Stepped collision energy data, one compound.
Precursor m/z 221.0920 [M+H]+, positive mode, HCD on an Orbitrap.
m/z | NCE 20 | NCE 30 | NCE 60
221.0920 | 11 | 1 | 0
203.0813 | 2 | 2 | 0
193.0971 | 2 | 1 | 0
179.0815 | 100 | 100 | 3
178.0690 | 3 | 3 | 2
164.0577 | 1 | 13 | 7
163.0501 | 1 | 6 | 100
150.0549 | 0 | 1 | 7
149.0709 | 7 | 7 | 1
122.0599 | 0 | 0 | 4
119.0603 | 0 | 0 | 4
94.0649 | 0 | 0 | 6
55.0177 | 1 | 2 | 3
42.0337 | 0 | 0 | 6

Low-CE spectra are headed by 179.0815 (C9H11N2O2+); high-CE spectra are headed by 163.0501 (C8H7N2O2+).
1. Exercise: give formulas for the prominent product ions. 179.0815 C9H11N2O2+, 164.0577 C8H8N2O2+, 163.0501 C8H7N2O2+
2. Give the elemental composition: C11H12N2O3
3. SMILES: CN1CCC(=O)Nc2cc(C(=O)O)ccc21
